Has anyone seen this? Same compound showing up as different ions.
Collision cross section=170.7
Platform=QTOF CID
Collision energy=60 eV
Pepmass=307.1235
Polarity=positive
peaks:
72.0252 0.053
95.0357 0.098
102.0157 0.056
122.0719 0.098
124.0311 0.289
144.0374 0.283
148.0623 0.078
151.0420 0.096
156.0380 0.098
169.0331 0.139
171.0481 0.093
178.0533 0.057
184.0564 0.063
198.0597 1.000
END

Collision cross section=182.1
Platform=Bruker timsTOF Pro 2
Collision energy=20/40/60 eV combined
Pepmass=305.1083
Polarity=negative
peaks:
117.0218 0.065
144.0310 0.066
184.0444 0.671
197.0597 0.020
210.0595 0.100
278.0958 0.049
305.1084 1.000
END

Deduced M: 306.1162 from 307.1235 as [M+H]+, 306.1156 from 305.1083 as [M-H]-.
FORMULA: C12H12F2N8
FRAGMENTS: from the [M+H]+ precursor, 198.0597 C7H6F2N5+, 171.0481 C6H5F2N4+, 169.0331 C6H3F2N4+, 151.0420 C6H4FN4+, 122.0719 C6H8N3+
SMILES: Cc1nc(C2CN(c3cc(C(F)F)nc4ncnn34)C2)n[nH]1
